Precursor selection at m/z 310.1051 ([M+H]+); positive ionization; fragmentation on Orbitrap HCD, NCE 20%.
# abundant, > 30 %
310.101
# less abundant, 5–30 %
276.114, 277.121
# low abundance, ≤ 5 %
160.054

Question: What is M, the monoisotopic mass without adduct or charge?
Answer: 309.0977
Question: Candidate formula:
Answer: C16H14F3NO2
